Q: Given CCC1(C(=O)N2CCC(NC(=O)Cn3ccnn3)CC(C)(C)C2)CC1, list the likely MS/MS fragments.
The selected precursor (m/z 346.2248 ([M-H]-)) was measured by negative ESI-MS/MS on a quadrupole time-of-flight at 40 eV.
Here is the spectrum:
ABUNDANT: 97.041	262.192. LESS ABUNDANT: 82.041 [C3H4N3-]	112.077 [C6H10NO-]	207.150 [C12H19N2O-]	346.223 [C18H28N5O2-]. LOW ABUNDANCE: 292.203.
Ion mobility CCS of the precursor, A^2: 189.8
